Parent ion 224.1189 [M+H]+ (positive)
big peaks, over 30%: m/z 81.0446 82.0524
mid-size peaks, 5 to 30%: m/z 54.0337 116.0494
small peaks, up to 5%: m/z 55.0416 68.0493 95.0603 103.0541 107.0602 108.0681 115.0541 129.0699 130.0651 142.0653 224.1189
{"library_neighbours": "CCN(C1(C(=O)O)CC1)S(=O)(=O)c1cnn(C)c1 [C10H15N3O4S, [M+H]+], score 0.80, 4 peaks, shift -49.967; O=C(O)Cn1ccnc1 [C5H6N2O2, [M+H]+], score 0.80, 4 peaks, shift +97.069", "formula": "C14H13N3", "fragments": "116.0494 C8H6N+; 82.0524 C4H6N2+; 81.0446 C4H5N2+", "rdbe": "10", "class": "Organoheterocyclic compounds > Imidazopyridines", "groups": "nitrile; benzene ring; imidazole", "name": "Fadrozole", "smiles": "N#Cc1ccc(C2CCCc3cncn32)cc1", "instrument": "Orbitrap ID-X", "collision_energy": "NCE 60%"}
